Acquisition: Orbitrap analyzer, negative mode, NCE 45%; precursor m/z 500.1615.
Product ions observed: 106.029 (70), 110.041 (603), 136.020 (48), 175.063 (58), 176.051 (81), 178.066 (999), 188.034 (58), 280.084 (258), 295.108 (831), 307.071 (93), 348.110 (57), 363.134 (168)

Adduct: [M-H]-
Formula: C28H24FN3O5
Smiles: COc1cc2nccc(Oc3ccc(NC(=O)C4(C(=O)Nc5ccc(F)cc5)CC4)cc3)c2cc1OC
Name: Cabozantinib
